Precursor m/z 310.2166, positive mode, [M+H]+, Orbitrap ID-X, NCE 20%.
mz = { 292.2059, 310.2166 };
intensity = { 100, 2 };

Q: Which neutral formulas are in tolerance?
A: C21H27NO (+0.2 ppm), C13H31N3O3S (+2.3 ppm), C18H28FNO2 (-3.5 ppm); 6 CHNOPSFCl formulas within 5 ppm
Q: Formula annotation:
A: C21H27NO
Q: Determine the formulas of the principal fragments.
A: 292.2059 C21H26N+
Q: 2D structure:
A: Cc1cc(C)cc(C(O)(c2cc(C)cc(C)c2)C2CCCN2)c1
